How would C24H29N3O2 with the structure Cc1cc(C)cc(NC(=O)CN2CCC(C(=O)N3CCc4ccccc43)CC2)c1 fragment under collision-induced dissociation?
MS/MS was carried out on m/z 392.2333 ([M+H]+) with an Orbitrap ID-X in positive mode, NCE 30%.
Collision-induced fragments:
{"masses": [96.081,124.076,126.091,243.149,245.165,273.160,392.234],
 "heights": [0.07,0.25,0.05,0.96,0.13,1.00,0.13],
 "annotation": ["C6H10N+","C7H10NO+","C7H12NO+","C15H19N2O+","C15H21N2O+","C16H21N2O2+","C24H30N3O2+"]}
